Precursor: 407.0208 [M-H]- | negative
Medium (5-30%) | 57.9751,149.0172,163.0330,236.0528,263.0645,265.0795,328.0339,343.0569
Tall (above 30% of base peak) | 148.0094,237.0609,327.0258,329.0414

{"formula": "C17H16N2O4S3", "fragments": "329.0414 C16H13N2O2S2-, 328.0339 C16H12N2O2S2-, 327.0258 C16H11N2O2S2-, 149.0172 C7H5N2S-, 148.0094 C7H4N2S-", "groups": "sulfone, aniline nitrogen, sulfonamide, benzene ring, thiazole", "smiles": "c1(NS(=O)(=O)c2ccc3c(c2)CCC3)ccc2nc(S(C)(=O)=O)sc2c1", "instrument": "Orbitrap ID-X", "collision_energy": "NCE 60"}
